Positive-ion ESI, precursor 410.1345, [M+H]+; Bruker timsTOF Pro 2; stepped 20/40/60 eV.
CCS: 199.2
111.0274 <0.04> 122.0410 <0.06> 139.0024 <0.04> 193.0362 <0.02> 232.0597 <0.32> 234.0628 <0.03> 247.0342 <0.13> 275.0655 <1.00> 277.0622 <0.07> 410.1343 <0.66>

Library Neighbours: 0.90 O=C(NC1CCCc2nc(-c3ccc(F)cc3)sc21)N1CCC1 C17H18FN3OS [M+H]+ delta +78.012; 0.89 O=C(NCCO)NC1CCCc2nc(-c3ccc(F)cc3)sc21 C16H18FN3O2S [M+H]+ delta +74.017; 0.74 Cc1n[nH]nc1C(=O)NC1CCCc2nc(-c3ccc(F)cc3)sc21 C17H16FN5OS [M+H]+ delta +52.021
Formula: C22H20FN3O2S
Fragments: 275.0655 C14H12FN2OS+; 247.0342 C12H8FN2OS+; 232.0597 C13H11FNS+
Groups: urea; benzene ring; furan; thiazole; aryl fluoride; alkyne
Smiles: C#CCN(Cc1ccco1)C(=O)NC1CCCc2nc(-c3ccc(F)cc3)sc21
Name: 3-[2-(4-fluorophenyl)-4,5,6,7-tetrahydro-1,3-benzothiazol-7-yl]-1-[(furan-2-yl)methyl]-1-(prop-2-yn-1-yl)urea
